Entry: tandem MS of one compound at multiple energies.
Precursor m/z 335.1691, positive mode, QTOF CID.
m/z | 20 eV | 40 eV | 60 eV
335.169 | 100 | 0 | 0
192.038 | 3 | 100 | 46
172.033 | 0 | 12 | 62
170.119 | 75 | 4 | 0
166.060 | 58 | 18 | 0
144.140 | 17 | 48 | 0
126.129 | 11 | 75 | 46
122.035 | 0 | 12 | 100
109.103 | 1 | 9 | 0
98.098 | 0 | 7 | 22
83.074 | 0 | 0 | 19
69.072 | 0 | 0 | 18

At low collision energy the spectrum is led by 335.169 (C14H22F3N4O2+); at high energy, 122.035 (C5H4N3O+) takes over.
{"adduct": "[M+H]+", "fragments": "170.119 C9H16NO2+, 166.060 C5H7F3N3+, 144.140 C8H18NO+, 126.129 C8H16N+, 122.035 C5H4N3O+, 98.098 C6H12N+, 83.074 C5H9N+, 69.072 C5H9+", "formula": "C14H21F3N4O2", "smiles": "C(n1ccc(NC(=O)N2CCCC(CC)(CO)C2)n1)C(F)(F)F"}
